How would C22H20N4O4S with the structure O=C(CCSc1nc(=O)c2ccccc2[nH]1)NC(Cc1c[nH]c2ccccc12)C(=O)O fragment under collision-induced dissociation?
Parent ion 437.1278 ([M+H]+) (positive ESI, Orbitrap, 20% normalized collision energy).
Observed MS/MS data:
437.1276 100 C22H21N4O4S+
391.1224 9 C21H19N4O2S+
251.0480 47
243.0759 9 C13H11N2O3+
233.0373 63 C11H9N2O2S+
229.0962 15
205.0968 12 C11H13N2O2+
191.0269 64 C9H7N2OS+
188.0700 12
161.0706 41
159.0912 43 C10H11N2+
